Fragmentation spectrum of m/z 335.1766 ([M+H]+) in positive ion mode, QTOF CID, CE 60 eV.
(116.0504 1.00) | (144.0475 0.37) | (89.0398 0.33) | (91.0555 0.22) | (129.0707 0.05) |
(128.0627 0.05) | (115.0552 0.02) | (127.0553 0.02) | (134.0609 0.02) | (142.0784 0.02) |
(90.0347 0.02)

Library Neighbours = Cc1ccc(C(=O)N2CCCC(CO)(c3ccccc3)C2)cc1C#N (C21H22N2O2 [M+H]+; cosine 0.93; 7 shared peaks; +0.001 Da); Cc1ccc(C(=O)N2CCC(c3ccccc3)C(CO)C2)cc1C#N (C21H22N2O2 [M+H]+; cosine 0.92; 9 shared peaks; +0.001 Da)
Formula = C21H22N2O2
Fragments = 116.0504 C8H6N+, 91.0555 C7H7+, 89.0398 C7H5+
Groups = amide; alcohol; nitrile; benzene ring; pyrrolidine
Smiles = N#CCc1cccc(C(=O)N2CCCC2(CO)Cc2ccccc2)c1
Name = 2-{3-[2-benzyl-2-(hydroxymethyl)pyrrolidine-1-carbonyl]phenyl}acetonitrile
